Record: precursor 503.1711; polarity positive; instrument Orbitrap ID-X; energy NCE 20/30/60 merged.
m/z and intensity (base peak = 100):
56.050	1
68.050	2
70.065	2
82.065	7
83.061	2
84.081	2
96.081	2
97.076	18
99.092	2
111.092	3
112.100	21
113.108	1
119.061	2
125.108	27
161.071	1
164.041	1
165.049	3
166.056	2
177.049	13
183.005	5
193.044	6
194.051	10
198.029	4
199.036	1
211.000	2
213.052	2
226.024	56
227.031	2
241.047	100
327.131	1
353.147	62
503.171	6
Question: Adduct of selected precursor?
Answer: [M+H]+
Question: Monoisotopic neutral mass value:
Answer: 502.1643
Question: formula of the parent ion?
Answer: C23H31N6OS3+
Question: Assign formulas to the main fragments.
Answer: 353.147 C16H25N4OS2+, 241.047 C10H13N2OS2+, 125.108 C7H13N2+, 112.100 C6H12N2+, 97.076 C5H9N2+
Question: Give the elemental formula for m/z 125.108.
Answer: C7H13N2+
Question: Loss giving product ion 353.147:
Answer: C7H6N2S
Question: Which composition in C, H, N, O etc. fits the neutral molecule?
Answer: C23H30N6OS3
Question: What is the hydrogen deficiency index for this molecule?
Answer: 12
Question: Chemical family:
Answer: Amino acids, peptides, and analogues
Question: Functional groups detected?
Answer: amide, tertiary amine, thioether, benzene ring, pyridine, piperazine, imidazole
Question: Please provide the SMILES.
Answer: CSc1cc(C)nc(SC)c1NC(=O)CN1CCN(CCSc2nc3ccccc3[nH]2)CC1
